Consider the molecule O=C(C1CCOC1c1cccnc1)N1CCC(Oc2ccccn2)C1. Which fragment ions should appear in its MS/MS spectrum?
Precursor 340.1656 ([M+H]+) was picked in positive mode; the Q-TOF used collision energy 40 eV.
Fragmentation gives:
70.066,7%
78.035,12%
80.050,3%
96.045,46%
97.029,3%
108.045,21%
118.066,6%
120.081,3%
130.066,5%
148.077,29%
150.092,5%
159.093,12%
176.071,100%
178.087,3%
191.083,71%
245.129,24%
CCS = 173.1
